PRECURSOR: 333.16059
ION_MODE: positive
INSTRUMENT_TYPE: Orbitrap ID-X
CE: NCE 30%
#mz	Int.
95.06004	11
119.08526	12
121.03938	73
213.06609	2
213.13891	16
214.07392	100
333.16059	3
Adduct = [M+H]+
Formula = C21H20N2O2
Smiles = CCc1ccccc1COc1ccccc1C(=O)Nc1cccnc1
Name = Ly93
